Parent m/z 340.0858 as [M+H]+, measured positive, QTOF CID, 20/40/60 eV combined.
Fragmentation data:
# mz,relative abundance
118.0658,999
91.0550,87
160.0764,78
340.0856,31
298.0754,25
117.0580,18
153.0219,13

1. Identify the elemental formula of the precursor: C18H15ClN3O2+
2. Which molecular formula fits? C18H14ClN3O2
3. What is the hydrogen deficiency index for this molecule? 13
4. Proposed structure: CC(=O)N1c2ccccc2CC1c1nc(-c2cccc(Cl)c2)no1
5. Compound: 1-[(2S)-2-[3-(3-chlorophenyl)-1,2,4-oxadiazol-5-yl]-2,3-dihydro-1H-indol-1-yl]ethan-1-one
